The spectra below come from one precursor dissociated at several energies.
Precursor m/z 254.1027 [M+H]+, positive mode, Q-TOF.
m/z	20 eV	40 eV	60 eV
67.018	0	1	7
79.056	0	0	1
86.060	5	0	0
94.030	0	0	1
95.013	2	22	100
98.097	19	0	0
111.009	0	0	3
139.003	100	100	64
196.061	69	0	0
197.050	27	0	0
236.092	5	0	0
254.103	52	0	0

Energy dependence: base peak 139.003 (C6H3O4+) at low CE -> 95.013 (C5H3O2+) at high CE.
Fragments	196.061 C9H10NO4+; 139.003 C6H3O4+; 98.097 C6H12N+; 95.013 C5H3O2+
Formula	C12H15NO5
Smiles	C1C(C)OCC(C)N1C(=O)c1ccc(C(=O)O)o1
Name	5-(2,5-dimethylmorpholine-4-carbonyl)furan-2-carboxylic acid
